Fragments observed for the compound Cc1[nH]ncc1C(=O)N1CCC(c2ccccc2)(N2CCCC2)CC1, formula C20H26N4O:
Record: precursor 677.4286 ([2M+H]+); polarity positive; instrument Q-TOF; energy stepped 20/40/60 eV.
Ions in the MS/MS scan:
'72.080' '3' / '84.081' '4' / '109.038' '17' / '138.067' '5' / '268.145' '78' / '339.218' '100'
